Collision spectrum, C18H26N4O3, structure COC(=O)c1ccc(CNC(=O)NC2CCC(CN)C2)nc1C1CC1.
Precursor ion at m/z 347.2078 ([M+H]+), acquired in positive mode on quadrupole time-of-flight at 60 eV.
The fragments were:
77.0397 16 C6H5+
79.0547 9 C6H7+
81.0707 7 C6H9+
98.0980 4 C6H12N+
103.0551 35 C8H7+
105.0708 8
129.0577 17 C9H7N+
130.0656 100 C9H8N+
131.0730 66 C9H9N+
158.0604 12 C10H8NO+
175.0615 18
190.0885 4 C11H12NO2+
CCS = 189.6
